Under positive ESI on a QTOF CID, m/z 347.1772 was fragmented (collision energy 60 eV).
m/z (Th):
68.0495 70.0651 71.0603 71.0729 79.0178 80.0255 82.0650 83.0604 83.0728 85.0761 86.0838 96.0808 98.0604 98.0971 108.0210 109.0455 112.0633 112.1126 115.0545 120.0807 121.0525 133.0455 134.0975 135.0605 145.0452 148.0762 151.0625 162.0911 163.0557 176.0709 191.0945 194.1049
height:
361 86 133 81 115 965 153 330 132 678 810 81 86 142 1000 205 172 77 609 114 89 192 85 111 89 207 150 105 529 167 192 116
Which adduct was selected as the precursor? [M+H]+. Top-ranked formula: C19H23FN2O3. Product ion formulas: 163.0557 C10H8FO+; 148.0762 C9H10NO+; 108.0210 C6H4O2+; 86.0838 C4H10N2+; 85.0761 C4H9N2+; 83.0604 C4H7N2+; 80.0255 C5H4O+; 68.0495 C4H6N+. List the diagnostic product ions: 109.0455 = fluorobenzyl. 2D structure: CC1CN(C(=O)c2ccc(COc3ccccc3F)o2)CC1N(C)C.
